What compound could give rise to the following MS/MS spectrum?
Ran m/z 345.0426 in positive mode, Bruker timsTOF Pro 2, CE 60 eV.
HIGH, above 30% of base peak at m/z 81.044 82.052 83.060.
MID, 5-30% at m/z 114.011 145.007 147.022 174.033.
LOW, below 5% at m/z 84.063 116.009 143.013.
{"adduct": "[M+H]+", "formula": "C12H13ClN4O4S", "rdbe": "8", "smiles": "Cn1cnc(S(=O)(=O)NCC(=O)Nc2ccc(Cl)cc2O)c1"}
